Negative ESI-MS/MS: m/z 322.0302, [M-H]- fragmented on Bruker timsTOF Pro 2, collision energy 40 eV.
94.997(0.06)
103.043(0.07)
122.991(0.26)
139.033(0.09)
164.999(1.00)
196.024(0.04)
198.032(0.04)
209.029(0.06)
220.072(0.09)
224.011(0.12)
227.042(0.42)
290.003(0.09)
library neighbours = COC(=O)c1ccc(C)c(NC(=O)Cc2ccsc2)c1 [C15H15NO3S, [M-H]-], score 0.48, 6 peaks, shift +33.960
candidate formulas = C15H14ClNO3S (-2.5 ppm), C14H6FN7S (-4.5 ppm), C9H9F3N5O3P (-6.3 ppm), C7H12F3N3O6S (-7.5 ppm); 87 CHNOPSFCl formulas within 10 ppm
formula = C15H14ClNO3S
fragments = 290.003 C14H9ClNO2S-; 227.042 C13H9NOS-; 224.011 C10H7ClNO3-; 164.999 C8H4ClNO-; 139.033 C8H8Cl-; 122.991 C6H3OS-; 103.043 C7H5N-; 94.997 C5H3S-
smiles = COC(=O)c1ccc(Cl)c(NC(=O)Cc2ccsc2)c1C
name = methyl 4-chloro-2-methyl-3-[2-(thiophen-3-yl)acetamido]benzoate
